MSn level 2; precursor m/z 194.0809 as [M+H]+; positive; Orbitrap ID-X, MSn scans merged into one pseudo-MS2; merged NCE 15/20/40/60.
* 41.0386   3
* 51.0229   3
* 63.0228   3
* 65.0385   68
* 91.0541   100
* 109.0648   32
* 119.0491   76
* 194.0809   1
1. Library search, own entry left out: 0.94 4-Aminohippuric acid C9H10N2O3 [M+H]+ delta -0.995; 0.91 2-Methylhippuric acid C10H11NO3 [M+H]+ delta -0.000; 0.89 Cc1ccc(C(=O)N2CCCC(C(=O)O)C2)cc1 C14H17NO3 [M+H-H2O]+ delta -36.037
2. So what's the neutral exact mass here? 193.0739
3. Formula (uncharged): C10H11NO3
4. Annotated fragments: 119.0491 C8H7O+; 91.0541 C7H7+
5. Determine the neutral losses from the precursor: C2H5NO2 (glycine) to 119.0491
6. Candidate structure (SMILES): Cc1cccc(C(=O)NCC(=O)O)c1
7. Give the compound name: 3-Methylhippuric acid
